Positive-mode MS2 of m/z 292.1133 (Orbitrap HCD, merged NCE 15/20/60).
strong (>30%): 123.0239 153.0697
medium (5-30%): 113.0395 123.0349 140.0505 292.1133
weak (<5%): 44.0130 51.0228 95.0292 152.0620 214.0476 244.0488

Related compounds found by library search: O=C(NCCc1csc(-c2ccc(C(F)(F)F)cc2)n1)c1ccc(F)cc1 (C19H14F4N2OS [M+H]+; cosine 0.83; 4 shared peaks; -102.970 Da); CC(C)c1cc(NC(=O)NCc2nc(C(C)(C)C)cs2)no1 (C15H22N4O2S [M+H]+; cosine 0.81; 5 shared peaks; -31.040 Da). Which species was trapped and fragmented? [M+H-H2O]+. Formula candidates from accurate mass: C19H16FNO2 (+0.3 ppm), C12H24NO4PS (+0.7 ppm), C12H16FN7S (-2.0 ppm); 19 CHNOPSFCl formulas within 5 ppm. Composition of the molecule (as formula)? C19H16FNO2. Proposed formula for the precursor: C19H15FNO+. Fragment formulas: 153.0697 C12H9+, 152.0620 C12H8+, 140.0505 C7H7FNO+, 123.0239 C7H4FO+. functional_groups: amide, alcohol, benzene ring, aryl fluoride. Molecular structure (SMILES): c12ccccc1c(C(O)CNC(=O)c1cccc(F)c1)ccc2.
